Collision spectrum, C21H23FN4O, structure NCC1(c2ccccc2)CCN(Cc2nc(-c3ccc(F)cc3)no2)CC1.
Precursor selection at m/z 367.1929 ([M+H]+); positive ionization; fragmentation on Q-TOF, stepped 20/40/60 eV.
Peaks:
91.054/169 = C7H7+ | 94.066/144 = C6H8N+ | 105.070/82 = C8H9+ | 115.054/51 = C9H7+ | 117.070/48 = C9H9+ | 120.081/34 = C8H10N+ | 128.062/128 | 129.070/146 = C10H9+ | 131.086/35 = C10H11+ | 143.084/103 | 149.051/299 = C8H6FN2+ | 155.086/85 = C12H11+ | 157.102/63 = C12H13+ | 158.097/210 = C11H12N+ | 171.104/40 | 172.112/55 = C12H14N+ | 186.128/850 = C13H16N+ | 203.155/514 = C13H19N2+ | 350.167/999 = C21H21FN3O+ | 367.194/142 = C21H24FN4O+
